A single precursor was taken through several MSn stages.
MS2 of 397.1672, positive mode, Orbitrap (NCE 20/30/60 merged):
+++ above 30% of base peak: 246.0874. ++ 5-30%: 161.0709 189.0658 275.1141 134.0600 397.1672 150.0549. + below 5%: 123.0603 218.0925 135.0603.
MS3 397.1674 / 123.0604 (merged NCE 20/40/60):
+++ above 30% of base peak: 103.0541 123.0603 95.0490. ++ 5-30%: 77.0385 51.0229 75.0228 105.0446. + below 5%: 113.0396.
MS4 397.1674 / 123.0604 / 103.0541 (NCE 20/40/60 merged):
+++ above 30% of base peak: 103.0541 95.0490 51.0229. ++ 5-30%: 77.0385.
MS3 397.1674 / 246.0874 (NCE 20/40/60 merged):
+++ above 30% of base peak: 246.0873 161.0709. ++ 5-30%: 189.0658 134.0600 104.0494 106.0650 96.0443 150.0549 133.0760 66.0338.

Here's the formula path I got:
C21H22FN4O3+, minus C13H14N4O3 gives C8H8F+, minus FH gives C8H7+
C21H22FN4O3+, minus C9H10FN gives C12H12N3O3+
- which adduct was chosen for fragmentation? [M+H]+
- Which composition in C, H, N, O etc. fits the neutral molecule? C21H21FN4O3
- Compound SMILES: n1(C)c(=O)c2c(CC)c(C(=O)N3CCC3c3cccc(F)c3)cnc2n(C)c1=O
